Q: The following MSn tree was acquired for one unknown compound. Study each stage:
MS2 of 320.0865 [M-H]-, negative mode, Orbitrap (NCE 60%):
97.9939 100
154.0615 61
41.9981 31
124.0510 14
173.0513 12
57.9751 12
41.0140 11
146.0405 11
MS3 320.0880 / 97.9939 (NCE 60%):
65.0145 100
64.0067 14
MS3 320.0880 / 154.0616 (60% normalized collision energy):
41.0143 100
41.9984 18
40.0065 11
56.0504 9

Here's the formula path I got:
C15H15FN3O2S-, minus C12H13FNO2 gives C3H2N2S-
What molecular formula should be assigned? C15H16FN3O2S
What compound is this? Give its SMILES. O=C(Nc1ncc(Cc2cccc(F)c2)s1)N1CCOCC1
